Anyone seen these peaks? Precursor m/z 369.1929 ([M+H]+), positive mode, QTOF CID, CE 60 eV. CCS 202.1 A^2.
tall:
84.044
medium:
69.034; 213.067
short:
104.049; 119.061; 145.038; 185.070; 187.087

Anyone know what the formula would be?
C20H24N4O3
Structure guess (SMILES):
o1nc(-c2cccc(C(=O)NC3CC(=O)N(C(C)(C)C)C3)c2)nc1C1CC1
